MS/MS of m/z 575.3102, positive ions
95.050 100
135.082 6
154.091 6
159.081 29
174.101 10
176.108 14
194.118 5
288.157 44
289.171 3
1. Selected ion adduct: [2M+H]+
2. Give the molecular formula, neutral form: C17H21NO3
3. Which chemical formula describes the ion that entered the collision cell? C34H43N2O6+
4. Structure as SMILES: COc1cccc(C2CC(O)CN2C(=O)C=C2CCC2)c1
5. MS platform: Bruker timsTOF Pro 2
6. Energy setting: 60 eV
7. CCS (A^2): 237.8
